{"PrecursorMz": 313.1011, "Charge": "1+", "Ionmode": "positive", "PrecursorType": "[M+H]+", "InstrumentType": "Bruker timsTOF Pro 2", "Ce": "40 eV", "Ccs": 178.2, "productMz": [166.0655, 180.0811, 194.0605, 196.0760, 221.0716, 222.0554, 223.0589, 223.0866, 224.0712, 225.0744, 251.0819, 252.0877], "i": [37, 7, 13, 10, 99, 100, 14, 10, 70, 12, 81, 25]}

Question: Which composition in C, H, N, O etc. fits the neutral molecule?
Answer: C17H16N2O2S
Question: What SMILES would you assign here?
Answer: c1(Oc2ccccc2)ccc2nc(CSCC)[nH]c(=O)c2c1
